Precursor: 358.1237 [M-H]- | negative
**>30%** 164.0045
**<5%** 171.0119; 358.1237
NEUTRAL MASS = 359.1304
CANDIDATE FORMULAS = C13H24F2NO6P (+0.1 ppm), C18H21N3O3S (+1.7 ppm), C15H19F6NO2 (-2.8 ppm), C16H26NO4PS (-2.9 ppm), C13H28Cl2N3O2P (+3.8 ppm); 39 CHNOPSFCl formulas within 5 ppm
FORMULA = C18H21N3O3S
RDBE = 10
CLASS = Sulfinylbenzimidazoles
SMILES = COCCCOc1ccnc(C[S+]([O-])c2nc3ccccc3[nH]2)c1C
NAME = Rabeprazole
INSTRUMENT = Orbitrap ID-X
COLLISION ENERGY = 15% (normalized)
